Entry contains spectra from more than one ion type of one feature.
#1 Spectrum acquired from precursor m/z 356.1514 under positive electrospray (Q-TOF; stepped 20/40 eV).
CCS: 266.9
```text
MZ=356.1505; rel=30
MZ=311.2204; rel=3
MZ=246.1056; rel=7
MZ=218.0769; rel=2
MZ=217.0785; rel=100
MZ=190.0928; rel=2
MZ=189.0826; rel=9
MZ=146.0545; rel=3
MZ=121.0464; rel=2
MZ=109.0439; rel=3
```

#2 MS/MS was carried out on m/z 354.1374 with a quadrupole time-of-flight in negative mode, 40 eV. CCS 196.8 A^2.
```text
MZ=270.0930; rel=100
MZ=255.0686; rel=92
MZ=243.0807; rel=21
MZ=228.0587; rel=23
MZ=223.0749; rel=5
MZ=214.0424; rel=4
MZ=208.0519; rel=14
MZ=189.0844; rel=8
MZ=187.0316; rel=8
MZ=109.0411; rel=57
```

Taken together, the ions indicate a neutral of 355.1441 from 356.1514 as [M+H]+; 355.1447 from 354.1374 as [M-H]-.
So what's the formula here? C18H18FN5O2
Annotated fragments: from the [M-H]- precursor, 228.0587 C12H7FN3O-, 214.0424 C11H5FN3O-, 208.0519 C12H6N3O-, 189.0844 C11H10FN2-, 109.0411 C5H5N2O-
Putative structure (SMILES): Cc1cc(C)n(-c2ccc(C(=O)NCc3nnc(C4CC4)o3)cc2F)n1
